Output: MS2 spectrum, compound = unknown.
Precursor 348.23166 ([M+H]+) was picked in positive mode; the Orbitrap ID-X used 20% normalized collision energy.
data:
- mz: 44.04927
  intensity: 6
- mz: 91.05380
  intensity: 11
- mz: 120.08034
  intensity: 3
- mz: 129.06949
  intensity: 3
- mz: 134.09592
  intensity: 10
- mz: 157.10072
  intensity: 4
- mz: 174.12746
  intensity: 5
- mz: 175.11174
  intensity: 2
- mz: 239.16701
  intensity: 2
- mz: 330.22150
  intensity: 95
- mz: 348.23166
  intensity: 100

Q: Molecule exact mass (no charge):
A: 347.2249
Q: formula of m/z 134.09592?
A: C9H12N+
Q: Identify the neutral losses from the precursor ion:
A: H2O (water) to 330.22150
Q: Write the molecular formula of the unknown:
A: C24H29NO
Q: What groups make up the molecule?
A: alcohol, tertiary amine, benzene ring, alkyne
Q: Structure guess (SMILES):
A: CN(CC#CCC(O)(c1ccccc1)C1CCCC1)Cc1ccccc1
